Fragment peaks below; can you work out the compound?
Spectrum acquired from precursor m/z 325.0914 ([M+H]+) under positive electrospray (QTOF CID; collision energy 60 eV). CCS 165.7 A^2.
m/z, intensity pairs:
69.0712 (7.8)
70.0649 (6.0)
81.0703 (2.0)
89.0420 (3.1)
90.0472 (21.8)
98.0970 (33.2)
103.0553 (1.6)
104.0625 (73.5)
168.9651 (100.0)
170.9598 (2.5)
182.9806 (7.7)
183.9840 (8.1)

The [M+H]+ assignment implies a neutral mass of 325.0914 - 1.0073 = 324.0841 Da.
Allowing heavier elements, C15H21BrN2O fits at +1.2 ppm (RDBE 6).
Product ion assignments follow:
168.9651 C7H6Br+, loss of C8H16N2O
104.0625 C8H8+, loss of C7H14BrN2O
98.0970 C6H12N+, loss of C9H10BrNO
90.0472 C7H6+, loss of C8H16BrN2O
69.0712 C5H9+, loss of C10H13BrN2O
Possible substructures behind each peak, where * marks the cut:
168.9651 *Cc1ccc(Br)cc1
104.0625 *CCc1ccc(*)cc1
90.0472 *Cc1ccc(*)cc1
The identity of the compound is CC1CC(N)CCN1C(=O)CCc1ccc(Br)cc1, formula C15H21BrN2O.
